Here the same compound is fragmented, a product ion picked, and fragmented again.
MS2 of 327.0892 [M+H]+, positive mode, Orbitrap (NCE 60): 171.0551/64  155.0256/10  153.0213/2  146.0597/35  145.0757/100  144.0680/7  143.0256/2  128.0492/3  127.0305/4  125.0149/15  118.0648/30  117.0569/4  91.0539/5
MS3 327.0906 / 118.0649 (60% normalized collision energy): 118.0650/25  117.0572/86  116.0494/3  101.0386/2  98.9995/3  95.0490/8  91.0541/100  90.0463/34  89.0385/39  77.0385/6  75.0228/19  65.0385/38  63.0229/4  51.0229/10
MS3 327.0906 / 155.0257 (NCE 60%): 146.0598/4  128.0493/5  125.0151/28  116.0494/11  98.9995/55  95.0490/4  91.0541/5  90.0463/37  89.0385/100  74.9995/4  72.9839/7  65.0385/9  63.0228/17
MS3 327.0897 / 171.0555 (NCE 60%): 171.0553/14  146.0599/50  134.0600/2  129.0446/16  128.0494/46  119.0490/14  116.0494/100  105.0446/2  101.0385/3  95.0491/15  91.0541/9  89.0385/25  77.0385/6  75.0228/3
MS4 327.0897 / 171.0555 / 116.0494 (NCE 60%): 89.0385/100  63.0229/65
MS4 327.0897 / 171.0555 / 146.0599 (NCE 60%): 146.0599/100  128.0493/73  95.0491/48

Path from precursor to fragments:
C18H16ClN2O2+, minus C10H8ClNO2 gives C8H8N+
C18H16ClN2O2+, minus C10H8N2O gives C8H8ClO+
C18H16ClN2O2+, minus C8H9ClO gives C10H7N2O+, minus C2HNO gives C8H6N+
{"formula": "C18H15ClN2O2", "smiles": "O=C(Cc1cc(Cl)ccc1OC)Nc1cncc2ccccc12"}
